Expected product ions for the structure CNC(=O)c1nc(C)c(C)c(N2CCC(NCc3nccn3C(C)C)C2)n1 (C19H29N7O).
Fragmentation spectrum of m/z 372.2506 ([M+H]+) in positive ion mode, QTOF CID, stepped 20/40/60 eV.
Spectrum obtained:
81.045: 0.19 (C4H5N2+), 123.092: 0.26 (C7H11N2+), 175.098: 0.17 (C9H11N4+), 205.110: 0.02 (C10H13N4O+), 233.140: 0.03 (C12H17N4O+), 244.156: 0.03 (C13H18N5+), 262.167: 0.38 (C13H20N5O+), 372.251: 1.00 (C19H30N7O+)
Ion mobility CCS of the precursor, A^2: 190.8
